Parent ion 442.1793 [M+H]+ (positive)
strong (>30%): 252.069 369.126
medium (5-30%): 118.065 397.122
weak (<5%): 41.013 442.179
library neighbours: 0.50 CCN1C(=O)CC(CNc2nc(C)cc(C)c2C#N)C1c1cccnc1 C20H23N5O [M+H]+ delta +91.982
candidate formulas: C23H27N3O4S (-0.5 ppm), C19H30ClF2NO6 (-2.1 ppm), C17H32ClN3O6S (+4.5 ppm); 96 CHNOPSFCl formulas within 5 ppm
formula: C23H27N3O4S
smiles: CCNC(=O)C1Cc2ccccc2N1C(=O)c1ccc(S(=O)(=O)N2CCCCC2)cc1
instrument: Orbitrap ID-X
collision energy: 20% (normalized)
